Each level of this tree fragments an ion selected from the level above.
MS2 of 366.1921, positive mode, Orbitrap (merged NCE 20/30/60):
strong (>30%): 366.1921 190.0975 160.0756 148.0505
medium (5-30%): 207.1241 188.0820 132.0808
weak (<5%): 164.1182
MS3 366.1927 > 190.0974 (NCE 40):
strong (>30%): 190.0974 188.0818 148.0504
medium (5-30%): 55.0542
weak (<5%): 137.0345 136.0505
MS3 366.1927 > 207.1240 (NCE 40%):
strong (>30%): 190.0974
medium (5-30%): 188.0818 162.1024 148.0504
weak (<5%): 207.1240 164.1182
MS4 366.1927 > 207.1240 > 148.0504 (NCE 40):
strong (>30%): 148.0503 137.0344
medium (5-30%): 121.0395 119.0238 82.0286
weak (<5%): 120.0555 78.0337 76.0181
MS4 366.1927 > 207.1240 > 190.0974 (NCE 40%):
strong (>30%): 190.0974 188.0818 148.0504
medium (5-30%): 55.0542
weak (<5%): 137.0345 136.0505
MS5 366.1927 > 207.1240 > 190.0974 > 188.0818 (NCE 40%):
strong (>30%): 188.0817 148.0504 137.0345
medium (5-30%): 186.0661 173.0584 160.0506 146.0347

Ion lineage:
C20H24N5O2+ -(C10H12N2O)-> C10H12N3O+
C20H24N5O2+ -(C10H9NO)-> C10H15N4O+ -(C3H9N)-> C7H6N3O+
C20H24N5O2+ -(C10H9NO)-> C10H15N4O+ -(H3N)-> C10H12N3O+ -(H2)-> C10H10N3O+
1. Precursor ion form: [M+H]+
2. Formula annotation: C20H23N5O2
3. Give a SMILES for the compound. O=C(Nc1ccc(N2CCCC2)nc1)NC1CC(=O)N(c2ccccc2)C1
4. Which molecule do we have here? 3-(5-oxo-1-phenylpyrrolidin-3-yl)-1-[6-(pyrrolidin-1-yl)pyridin-3-yl]urea
